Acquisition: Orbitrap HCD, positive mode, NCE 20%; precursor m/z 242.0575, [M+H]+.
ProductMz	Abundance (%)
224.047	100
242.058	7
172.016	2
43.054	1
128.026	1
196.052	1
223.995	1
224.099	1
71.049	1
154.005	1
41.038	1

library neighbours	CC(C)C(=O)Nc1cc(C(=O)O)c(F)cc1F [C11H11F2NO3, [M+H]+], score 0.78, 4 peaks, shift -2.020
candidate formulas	C10H12NO4P (-0.7 ppm), C11H12ClNO3 (-1.4 ppm), C6H13Cl2N5O (+2.1 ppm), C7H10F3N3OS (+2.3 ppm), C6H9F2N3O5 (-3.3 ppm); 9 CHNOPSFCl formulas within 5 ppm
formula	C11H12ClNO3
groups	carboxylic acid; amide; benzene ring; aryl chloride
smiles	OC(=O)c1cc(NC(=O)C(C)C)ccc1Cl
